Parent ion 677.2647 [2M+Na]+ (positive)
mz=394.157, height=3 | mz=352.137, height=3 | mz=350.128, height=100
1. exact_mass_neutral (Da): 327.1383
2. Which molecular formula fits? C18H18FN3O2
3. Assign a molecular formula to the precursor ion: C36H36F2N6NaO4+
4. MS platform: Bruker timsTOF Pro 2
5. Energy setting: 20 eV
6. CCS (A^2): 259.9
